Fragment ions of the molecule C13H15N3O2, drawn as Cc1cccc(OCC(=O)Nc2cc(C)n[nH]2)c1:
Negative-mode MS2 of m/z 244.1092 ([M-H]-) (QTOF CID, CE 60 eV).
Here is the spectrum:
strong (>30%): 107.0495 [C7H7O-]
medium (5-30%): 92.0260 [C4H2N3-] 106.0417 [C5H4N3-]
weak (<5%): 122.0353 [C5H4N3O-] 131.0609
Ion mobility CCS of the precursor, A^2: 180.7
